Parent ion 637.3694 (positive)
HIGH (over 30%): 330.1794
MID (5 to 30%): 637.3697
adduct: [2M+Na]+
neutral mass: 307.1896
formula: C16H25N3O3
fragments: 330.1794 C16H25N3NaO3+
instrument: Bruker timsTOF Pro 2
collision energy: 20 eV
ccs: 266.1
